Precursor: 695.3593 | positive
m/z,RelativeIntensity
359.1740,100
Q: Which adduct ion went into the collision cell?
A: [2M+Na]+
Q: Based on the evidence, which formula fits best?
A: C21H24N2O2
Q: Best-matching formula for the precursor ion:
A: C42H48N4NaO4+
Q: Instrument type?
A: Bruker timsTOF Pro 2
Q: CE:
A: 20 eV
Q: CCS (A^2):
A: 269.1
